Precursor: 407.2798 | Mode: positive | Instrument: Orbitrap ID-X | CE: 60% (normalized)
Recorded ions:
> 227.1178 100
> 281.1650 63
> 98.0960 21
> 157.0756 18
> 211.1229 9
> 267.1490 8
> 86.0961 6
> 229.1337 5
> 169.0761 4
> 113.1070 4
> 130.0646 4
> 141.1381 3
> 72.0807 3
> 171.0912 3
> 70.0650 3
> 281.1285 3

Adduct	[M+H]+
Formula	C25H34N4O
Name	4-[4-({4-[4-(propan-2-yl)piperazin-1-yl]but-2-yn-1-yl}oxy)piperidin-1-yl]quinoline
Smiles	c12ccccc1c(N1CCC(OCC#CCN3CCN(C(C)C)CC3)CC1)ccn2
